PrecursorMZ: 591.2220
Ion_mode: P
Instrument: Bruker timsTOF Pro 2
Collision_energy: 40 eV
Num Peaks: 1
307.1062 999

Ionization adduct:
[2M+Na]+
What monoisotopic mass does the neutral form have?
284.1161
What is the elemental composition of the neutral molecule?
C16H16N2O3
